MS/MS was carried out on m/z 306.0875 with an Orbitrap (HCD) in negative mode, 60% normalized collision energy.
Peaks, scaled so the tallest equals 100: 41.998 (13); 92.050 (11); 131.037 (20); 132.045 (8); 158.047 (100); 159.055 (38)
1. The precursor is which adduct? [M-H]-
2. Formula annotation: C17H13N3O3
3. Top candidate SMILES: Nc1nc2cc3c(cc2cc1C(=O)Nc1ccccc1)OCO3
